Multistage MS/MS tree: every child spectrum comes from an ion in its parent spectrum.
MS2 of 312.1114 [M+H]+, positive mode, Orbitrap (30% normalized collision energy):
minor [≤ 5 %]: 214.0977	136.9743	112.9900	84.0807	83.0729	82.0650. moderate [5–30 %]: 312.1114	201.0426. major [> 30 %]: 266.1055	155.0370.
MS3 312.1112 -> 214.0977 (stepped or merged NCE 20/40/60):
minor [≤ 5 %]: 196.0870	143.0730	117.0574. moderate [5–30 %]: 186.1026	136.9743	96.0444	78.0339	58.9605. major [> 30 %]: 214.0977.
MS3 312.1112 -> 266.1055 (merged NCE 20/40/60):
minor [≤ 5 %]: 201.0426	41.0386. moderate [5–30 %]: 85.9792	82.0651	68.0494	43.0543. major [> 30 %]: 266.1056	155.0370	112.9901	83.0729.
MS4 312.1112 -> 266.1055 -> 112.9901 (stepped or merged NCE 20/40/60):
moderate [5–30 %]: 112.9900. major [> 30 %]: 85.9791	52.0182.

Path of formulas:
C14H19ClN3O3+ -(C2H7ClO2)-> C12H12N3O+
C14H19ClN3O3+ -(CH2O2)-> C13H17ClN3O+ -(C9H15NO)-> C4H2ClN2+
{"formula": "C14H18ClN3O3", "smiles": "C(=O)(O)C1(C)CCN(C(=O)c2nc(C(C)C)ncc2Cl)C1"}
